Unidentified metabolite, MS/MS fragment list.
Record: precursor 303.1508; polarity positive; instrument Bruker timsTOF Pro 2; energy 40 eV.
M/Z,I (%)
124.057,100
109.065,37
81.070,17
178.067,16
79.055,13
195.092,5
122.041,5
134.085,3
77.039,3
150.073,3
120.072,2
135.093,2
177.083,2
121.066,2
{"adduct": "[M+H-H2O]+", "fragments": "178.067 C10H9FNO+; 150.073 C9H9FN+; 124.057 C7H7FN+; 122.041 C7H5FN+; 109.065 C7H9O+; 81.070 C6H9+", "formula": "C17H21FN2O3", "smiles": "O=C(CC1(O)CCCC1)NC1CCN(c2ccccc2F)C1=O"}
